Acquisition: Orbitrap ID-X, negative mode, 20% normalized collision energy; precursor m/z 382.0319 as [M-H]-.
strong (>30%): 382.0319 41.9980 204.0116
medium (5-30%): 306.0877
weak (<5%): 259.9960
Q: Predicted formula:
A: C18H13N3O3S2
Q: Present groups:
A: lactam, benzene ring, thiazole
Q: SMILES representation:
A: O=C1NC(c2ccc3c(c2)OCO3)Nc2c1sc(=S)n2-c1ccccc1
